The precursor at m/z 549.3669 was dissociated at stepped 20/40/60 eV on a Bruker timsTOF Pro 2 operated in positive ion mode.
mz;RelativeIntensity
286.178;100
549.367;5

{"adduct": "[2M+Na]+", "neutral_mass": "263.1885", "formula": "C16H25NO2", "fragments": "286.178 C16H25NNaO2+"}
